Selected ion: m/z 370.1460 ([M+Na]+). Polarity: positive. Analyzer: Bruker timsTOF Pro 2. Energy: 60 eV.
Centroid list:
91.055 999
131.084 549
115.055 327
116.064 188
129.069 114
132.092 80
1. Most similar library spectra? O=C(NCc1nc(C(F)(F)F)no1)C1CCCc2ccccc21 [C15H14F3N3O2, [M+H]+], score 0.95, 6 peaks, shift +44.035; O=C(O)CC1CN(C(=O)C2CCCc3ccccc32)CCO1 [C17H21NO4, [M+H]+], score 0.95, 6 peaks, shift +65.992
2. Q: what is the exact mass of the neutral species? 347.1555
3. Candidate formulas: C17H19F2N5O (+2.9 ppm), C19H25NO3S (+3.6 ppm), C18H28Cl2FN (-4.3 ppm); 47 CHNOPSFCl formulas within 10 ppm
4. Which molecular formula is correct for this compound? C19H25NO3S
5. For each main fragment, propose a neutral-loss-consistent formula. 131.084 C10H11+, 129.069 C10H9+, 91.055 C7H7+
6. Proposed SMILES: O=S(=O)(CC(=O)NC(C1CC1)C1CC1)C1CCCc2ccccc21
